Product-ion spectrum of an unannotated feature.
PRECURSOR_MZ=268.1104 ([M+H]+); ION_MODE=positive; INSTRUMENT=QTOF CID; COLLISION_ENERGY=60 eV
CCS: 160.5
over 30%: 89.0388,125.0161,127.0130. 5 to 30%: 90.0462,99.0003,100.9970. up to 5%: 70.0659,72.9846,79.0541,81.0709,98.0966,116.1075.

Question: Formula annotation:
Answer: C14H18ClNO2
Question: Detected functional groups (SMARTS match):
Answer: amide, alcohol, benzene ring, piperidine, aryl chloride
Question: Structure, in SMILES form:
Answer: O=C(Cc1ccc(Cl)cc1)N1CCCC(CO)C1
Question: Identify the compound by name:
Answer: 2-(4-chlorophenyl)-1-[3-(hydroxymethyl)piperidin-1-yl]ethan-1-one
